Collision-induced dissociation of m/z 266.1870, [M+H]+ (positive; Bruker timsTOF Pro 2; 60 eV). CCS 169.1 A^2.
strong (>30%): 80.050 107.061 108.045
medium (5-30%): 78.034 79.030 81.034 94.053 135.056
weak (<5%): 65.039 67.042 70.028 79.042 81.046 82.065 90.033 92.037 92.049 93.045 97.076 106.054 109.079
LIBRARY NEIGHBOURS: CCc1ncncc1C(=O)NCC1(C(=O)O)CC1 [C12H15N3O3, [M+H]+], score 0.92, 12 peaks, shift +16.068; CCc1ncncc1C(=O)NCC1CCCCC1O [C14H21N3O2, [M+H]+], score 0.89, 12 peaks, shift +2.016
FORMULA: C14H23N3O2
SMILES: CCc1ncncc1C(=O)NCC(CC)(CC)CO
